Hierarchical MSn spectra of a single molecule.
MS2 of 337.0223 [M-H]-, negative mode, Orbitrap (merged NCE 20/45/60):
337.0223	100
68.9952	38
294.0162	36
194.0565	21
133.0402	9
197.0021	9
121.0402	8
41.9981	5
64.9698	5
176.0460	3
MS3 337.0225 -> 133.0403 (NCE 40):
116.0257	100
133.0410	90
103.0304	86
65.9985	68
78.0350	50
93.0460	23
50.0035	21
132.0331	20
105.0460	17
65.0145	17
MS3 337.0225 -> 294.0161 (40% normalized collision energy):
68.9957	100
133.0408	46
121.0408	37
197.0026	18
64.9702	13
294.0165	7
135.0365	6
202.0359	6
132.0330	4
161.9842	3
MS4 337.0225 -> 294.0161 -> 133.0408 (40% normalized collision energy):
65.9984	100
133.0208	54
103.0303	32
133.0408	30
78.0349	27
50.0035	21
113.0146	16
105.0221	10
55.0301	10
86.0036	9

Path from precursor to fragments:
C10H8F3N4O4S- -(CHNO)-> C9H7F3N3O3S-
Formula: C10H9F3N4O4S
Smiles: O=c1[nH]c(=O)n(C)c2ncc(S(=O)(=O)NCC(F)(F)F)cc12
